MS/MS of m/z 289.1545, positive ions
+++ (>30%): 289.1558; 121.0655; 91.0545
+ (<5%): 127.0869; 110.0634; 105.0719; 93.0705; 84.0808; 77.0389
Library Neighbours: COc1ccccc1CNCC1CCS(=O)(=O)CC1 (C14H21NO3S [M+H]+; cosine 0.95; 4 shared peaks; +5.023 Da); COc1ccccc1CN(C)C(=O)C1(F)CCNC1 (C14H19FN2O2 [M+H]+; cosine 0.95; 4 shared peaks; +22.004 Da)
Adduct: [M+H-CH3OH]+
Formula: C17H24N2O4
Smiles: COCC1(C(N)=O)CCCN1C(=O)CCc1ccccc1OC
Instrument: Bruker timsTOF Pro 2
Collision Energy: stepped 20/40/60 eV
Ccs: 159.3
